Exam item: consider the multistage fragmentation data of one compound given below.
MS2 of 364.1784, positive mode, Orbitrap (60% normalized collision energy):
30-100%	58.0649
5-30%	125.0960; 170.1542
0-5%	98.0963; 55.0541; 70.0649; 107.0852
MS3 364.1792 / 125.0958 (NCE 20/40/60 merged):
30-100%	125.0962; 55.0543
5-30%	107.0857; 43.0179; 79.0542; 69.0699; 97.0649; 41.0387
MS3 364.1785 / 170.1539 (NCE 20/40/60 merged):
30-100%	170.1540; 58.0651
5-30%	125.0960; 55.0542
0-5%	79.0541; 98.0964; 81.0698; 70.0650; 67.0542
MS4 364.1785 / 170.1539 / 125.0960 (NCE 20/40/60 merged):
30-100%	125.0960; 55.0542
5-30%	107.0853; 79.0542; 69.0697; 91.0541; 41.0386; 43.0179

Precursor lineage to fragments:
C19H27ClN3O2+, minus C11H14ClN3O gives C8H13O+
C19H27ClN3O2+, minus C9H7ClN2O gives C10H20NO+, minus C2H7N gives C8H13O+
- Which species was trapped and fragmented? [M+H]+
- Formula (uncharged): C19H26ClN3O2
- Putative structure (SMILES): CC(C)C1(CO)CCCN(CCc2nc(-c3cccc(Cl)c3)no2)C1
